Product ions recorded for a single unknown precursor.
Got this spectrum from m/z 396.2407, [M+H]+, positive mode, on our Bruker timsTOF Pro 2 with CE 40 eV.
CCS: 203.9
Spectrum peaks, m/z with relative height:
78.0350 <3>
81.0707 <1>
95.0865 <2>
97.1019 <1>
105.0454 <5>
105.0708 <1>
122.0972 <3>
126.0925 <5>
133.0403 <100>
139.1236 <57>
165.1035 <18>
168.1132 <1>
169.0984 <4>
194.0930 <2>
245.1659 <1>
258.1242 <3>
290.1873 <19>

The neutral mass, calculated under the [M+H]+ assumption, is 396.2407 - 1.0073 = 395.2334 Da.
39 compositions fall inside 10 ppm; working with C22H29N5O2 (+3.3 ppm; RDBE 11).
Product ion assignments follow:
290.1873 C16H24N3O2+, loss of C6H6N2
165.1035 C9H13N2O+, loss of C13H17N3O
139.1236 C8H15N2+, loss of C14H15N3O2
133.0403 C7H5N2O+, loss of C15H25N3O
126.0925 C7H12NO+, loss of C15H18N4O
105.0454 C6H5N2+, loss of C16H25N3O2
Match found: C22H29N5O2 / Cn1cc(C#N)cc1C(=O)N1CCCC(Cc2nc(C3CCCCCC3)no2)C1
